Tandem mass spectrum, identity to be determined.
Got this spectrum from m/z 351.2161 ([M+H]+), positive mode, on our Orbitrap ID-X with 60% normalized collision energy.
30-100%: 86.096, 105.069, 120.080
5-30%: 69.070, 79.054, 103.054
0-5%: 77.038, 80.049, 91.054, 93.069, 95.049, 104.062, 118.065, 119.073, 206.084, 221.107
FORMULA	C21H26N4O
GROUPS	amide; primary amine; benzene ring; imidazole
SMILES	CC(C)(C)C(N)C(=O)NCc1cccc(Cn2cnc3ccccc32)c1
